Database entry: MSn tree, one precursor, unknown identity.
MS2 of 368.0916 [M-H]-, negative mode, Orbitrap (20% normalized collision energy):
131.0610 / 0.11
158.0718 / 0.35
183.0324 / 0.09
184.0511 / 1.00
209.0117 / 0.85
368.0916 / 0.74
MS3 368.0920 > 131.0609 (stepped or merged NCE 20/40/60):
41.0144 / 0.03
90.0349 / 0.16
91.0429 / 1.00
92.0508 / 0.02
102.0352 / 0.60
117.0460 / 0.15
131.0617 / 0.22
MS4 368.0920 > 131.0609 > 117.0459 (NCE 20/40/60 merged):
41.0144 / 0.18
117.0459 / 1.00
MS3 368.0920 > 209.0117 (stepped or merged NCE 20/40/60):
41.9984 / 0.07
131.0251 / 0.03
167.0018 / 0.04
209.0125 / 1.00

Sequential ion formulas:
C18H15ClN5O2- -(C10H8ClN3O2)-> C8H7N2- -(CH2)-> C7H5N2-
C18H15ClN5O2- -(C9H9N3)-> C9H6ClN2O2-
FORMULA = C18H16ClN5O2
SMILES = CC(=O)Nc1cc(NC(=O)Cc2cnn(-c3ccccc3)n2)ccc1Cl
